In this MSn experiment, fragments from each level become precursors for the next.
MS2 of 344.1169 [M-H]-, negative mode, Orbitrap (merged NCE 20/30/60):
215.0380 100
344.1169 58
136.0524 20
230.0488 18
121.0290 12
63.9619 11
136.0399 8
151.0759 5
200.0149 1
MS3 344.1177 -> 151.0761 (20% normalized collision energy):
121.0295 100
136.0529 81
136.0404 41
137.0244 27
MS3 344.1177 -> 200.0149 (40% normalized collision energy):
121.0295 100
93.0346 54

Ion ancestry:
C15H22NO6S- -(C6H11NO4S)-> C9H11O2-
1. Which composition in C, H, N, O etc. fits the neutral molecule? C15H23NO6S
2. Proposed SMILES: COc1cc(C)c(S(=O)(=O)NC(C(=O)O)C(C)(C)C)cc1OC
